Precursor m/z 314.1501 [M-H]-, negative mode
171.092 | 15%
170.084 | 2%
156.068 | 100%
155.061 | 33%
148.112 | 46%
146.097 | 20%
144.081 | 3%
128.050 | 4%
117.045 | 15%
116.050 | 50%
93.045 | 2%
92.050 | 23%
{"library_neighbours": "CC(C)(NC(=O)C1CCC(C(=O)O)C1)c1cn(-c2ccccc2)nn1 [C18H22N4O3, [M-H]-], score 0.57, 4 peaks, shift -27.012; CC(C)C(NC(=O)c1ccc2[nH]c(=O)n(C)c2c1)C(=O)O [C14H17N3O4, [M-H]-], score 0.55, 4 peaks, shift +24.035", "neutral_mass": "315.1583", "formula": "C17H21N3O3", "smiles": "Cc1ccc(OC2CCCN(C(=O)c3cc(C)oc3C)C2)nn1", "instrument": "Orbitrap ID-X", "collision_energy": "NCE 60"}
